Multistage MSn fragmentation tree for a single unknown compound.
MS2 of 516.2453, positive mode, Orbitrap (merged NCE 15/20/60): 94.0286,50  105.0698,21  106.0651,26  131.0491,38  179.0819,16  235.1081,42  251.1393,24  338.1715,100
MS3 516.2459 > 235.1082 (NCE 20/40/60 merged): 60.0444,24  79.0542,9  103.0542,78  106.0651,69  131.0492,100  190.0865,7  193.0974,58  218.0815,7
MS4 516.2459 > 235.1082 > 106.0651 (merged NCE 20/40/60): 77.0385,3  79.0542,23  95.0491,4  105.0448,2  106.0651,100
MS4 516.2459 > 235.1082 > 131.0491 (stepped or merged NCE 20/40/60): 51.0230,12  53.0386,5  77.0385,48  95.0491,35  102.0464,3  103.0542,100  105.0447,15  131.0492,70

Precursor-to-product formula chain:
C25H34N5O7+ -(C13H19N3O4)-> C12H15N2O3+ -(C5H7NO3)-> C7H8N+
C25H34N5O7+ -(C13H19N3O4)-> C12H15N2O3+ -(C3H8N2O2)-> C9H7O+
1. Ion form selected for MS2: [M+H]+
2. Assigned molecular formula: C25H33N5O7
3. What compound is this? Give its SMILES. CCC(NC(=O)CC(NC(=O)C(CO)NC(=O)C(CC)NC(=O)c1ccc[nH]1)c1ccccc1)C(=O)O
4. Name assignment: Asterinin D
